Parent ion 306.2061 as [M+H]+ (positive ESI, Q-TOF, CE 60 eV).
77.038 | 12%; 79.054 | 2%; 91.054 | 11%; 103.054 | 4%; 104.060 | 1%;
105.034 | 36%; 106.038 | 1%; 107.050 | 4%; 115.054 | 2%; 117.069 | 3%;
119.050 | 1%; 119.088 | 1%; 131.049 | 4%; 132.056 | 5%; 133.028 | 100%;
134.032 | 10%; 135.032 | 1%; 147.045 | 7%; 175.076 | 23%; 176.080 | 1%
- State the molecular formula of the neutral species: C18H27NO3
- Best-matching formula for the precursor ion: C18H28NO3+
- Double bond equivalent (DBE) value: 6
- What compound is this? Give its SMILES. CC(C)C(NC(=O)c1cccc2c1OCC2(C)C)C(C)(C)O
- What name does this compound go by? N-[(3S)-2-hydroxy-2,4-dimethylpentan-3-yl]-3,3-dimethyl-2,3-dihydro-1-benzofuran-7-carboxamide
